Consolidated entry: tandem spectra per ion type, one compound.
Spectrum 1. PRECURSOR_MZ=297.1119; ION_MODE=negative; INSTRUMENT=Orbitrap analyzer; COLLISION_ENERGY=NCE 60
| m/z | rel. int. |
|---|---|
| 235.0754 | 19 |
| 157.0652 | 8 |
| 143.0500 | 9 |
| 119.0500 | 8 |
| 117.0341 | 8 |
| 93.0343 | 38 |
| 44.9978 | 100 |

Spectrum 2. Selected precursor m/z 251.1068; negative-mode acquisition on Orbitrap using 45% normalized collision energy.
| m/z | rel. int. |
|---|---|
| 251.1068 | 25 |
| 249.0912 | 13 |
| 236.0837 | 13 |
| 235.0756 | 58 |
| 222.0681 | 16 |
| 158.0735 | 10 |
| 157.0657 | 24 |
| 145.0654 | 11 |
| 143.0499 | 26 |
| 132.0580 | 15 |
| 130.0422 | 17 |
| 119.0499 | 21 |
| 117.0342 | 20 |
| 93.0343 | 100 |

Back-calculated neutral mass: 252.1137 from 297.1119 as [M+HCOO]-; 252.1141 from 251.1068 as [M-H]-.
Formula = C17H16O2
Fragments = from the [M+HCOO]- precursor, 157.0652 C11H9O-; 119.0500 C8H7O-; 117.0341 C8H5O-; 93.0343 C6H5O-
Class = Lignans, neolignans and related compounds
Smiles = C=CC(C=Cc1ccc(O)cc1)c1ccc(O)cc1
